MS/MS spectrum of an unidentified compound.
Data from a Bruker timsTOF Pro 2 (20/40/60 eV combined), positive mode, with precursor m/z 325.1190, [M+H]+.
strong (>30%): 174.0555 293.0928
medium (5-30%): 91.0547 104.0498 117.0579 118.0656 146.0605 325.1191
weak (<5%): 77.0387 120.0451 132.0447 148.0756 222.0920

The [M+H]+ assignment implies a neutral mass of 325.1190 - 1.0073 = 324.1117 Da.
Got 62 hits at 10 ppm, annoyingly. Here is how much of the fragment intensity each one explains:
C11H16N8O2S +0.1 ppm, 98%
C18H16N2O4 +2.2 ppm, 99%
C13H17ClN6O2 +4.9 ppm, 99%
C12H17N6O3P +5.4 ppm, 100%
Tie-break: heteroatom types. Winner C18H16N2O4 (+2.2 ppm, RDBE 12); runner-up C12H17N6O3P needs more element kinds.
How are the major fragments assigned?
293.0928 C17H13N2O3+, loss of methanol (CH4O)
174.0555 C10H8NO2+, loss of C8H9NO2
146.0605 C9H8NO+, loss of C9H9NO3
118.0656 C8H8N+, loss of C10H9NO4
91.0547 C7H7+, loss of C11H10N2O4; benzyl/tropylium
Identification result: methyl 3-(2-oxo-1,2,3,4-tetrahydroquinoline-6-amido)benzoate (C18H16N2O4) with SMILES COC(=O)c1cccc(NC(=O)c2ccc3c(c2)CCC(=O)N3)c1.
